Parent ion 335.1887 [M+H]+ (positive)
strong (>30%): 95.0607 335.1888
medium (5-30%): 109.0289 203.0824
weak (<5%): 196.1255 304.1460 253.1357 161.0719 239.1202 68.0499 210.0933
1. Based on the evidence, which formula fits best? C17H23FN4O2
2. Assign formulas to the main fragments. 203.0824 C11H11N2O2+; 109.0289 C6H5O2+; 95.0607 C5H7N2+
3. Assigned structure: Cc1occc1C(=O)N(C)CC1CC(F)CN1Cc1ccnn1C
4. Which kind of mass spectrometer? Bruker timsTOF Pro 2
5. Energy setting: 20/40/60 eV combined
6. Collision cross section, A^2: 173.8
